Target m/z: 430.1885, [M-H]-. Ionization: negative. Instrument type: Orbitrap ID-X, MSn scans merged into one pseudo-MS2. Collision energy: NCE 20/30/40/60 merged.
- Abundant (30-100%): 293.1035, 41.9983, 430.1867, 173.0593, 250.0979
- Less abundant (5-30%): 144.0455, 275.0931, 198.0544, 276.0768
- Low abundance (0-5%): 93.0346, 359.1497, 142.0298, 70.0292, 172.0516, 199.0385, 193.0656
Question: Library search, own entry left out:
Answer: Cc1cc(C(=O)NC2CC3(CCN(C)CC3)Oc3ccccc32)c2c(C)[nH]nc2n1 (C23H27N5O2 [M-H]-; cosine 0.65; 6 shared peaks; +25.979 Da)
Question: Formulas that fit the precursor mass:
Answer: C24H25N5O3 (+0.1 ppm), C21H34FNO3S2 (-1.5 ppm), C13H27F2N7O7 (+4.1 ppm); 59 CHNOPSFCl formulas within 5 ppm
Question: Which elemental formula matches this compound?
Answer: C24H25N5O3
Question: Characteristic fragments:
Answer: 41.9983 = cyanate
Question: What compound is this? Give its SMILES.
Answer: c1cc(Oc2ccccc2)ccc1-c1nn(C2CCCN(C(=O)C=C)C2)c(N)c1C(N)=O
Question: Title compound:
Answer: Btk inhibitor 2
